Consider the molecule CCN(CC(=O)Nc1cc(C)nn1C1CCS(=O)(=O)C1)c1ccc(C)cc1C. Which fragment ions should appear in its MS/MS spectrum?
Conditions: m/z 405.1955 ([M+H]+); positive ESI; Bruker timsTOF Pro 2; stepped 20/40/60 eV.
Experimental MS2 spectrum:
162.1286 / 100%
405.1960 / 61%
132.0818 / 13%
134.0975 / 10%
147.1051 / 4%
287.1877 / 4%
